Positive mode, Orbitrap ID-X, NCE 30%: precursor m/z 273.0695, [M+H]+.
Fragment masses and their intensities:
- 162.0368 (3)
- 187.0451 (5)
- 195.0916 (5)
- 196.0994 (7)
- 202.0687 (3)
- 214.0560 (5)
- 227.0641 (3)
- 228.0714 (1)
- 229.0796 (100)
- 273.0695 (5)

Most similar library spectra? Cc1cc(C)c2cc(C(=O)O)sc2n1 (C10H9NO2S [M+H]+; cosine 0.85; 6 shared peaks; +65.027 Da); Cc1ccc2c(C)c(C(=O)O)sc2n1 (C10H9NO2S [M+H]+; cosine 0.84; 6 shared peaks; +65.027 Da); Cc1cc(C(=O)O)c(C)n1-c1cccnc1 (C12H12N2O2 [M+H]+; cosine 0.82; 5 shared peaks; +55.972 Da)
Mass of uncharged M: 272.0619
What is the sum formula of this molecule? C14H12N2O2S
Detected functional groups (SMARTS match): carboxylic acid; pyridine; thiophene
Structure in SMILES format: Cc1cc(C)c2c(-n3cccc3)c(C(=O)O)sc2n1
Compound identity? 4,6-dimethyl-3-(1H-pyrrol-1-yl)thieno[2,3-b]pyridine-2-carboxylic acid
